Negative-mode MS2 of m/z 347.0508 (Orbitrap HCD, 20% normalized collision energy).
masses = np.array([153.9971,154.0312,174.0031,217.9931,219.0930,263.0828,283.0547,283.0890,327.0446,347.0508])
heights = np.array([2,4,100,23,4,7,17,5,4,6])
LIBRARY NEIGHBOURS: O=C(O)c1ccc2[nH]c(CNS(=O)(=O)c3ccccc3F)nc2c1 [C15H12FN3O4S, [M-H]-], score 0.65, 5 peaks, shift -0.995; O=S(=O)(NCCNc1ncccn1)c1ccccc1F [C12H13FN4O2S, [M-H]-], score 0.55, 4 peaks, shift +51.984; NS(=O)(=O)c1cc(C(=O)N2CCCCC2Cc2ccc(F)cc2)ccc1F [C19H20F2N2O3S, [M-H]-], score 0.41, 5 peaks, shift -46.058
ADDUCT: [M-H]-
CANDIDATE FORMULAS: C16H13FN2O4S (+0.2 ppm), C10H19Cl2FN4O2S (-2.6 ppm), C19H12F4S (-4.3 ppm); 64 CHNOPSFCl formulas within 5 ppm
FORMULA: C16H13FN2O4S
SMILES: O=C(O)c1ccc(S(=O)(=O)NCc2cc3ccccc3[nH]2)c(F)c1
